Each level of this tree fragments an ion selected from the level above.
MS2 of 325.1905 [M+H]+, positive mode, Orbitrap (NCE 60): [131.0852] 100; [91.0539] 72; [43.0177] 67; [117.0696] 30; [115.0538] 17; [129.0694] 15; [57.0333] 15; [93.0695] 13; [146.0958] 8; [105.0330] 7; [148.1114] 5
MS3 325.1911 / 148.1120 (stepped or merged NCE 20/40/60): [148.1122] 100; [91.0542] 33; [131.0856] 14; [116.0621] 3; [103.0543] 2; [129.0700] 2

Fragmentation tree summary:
C20H25N2O2+, minus C10H11NO2 gives C10H14N+
- Identify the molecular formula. C20H24N2O2
- Structure, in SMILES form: C1CN(C(=O)NCc2ccc(C(C)O)cc2)CC1c1ccccc1
